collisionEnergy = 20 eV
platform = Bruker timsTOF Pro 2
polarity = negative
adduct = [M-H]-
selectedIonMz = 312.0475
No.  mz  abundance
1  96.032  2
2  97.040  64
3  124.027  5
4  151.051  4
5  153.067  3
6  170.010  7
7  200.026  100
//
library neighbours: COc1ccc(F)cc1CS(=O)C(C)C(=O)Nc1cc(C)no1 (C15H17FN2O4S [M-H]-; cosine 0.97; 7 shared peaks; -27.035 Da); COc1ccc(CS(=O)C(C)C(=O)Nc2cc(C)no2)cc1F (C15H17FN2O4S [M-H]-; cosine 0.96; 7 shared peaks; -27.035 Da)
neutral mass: 313.0555
formula: C12H15N3O3S2
fragments: 200.026 C7H8N2O3S-, 170.010 C7H8NS2-, 153.067 C7H9N2O2-, 151.051 C7H7N2O2-, 97.040 C4H5N2O-
smiles: Cc1cc(NC(=O)C(C)S(=O)Cc2csc(C)n2)on1
name: N-(3-methyl-1,2-oxazol-5-yl)-2-[(2-methyl-1,3-thiazol-4-yl)methanesulfinyl]propanamide
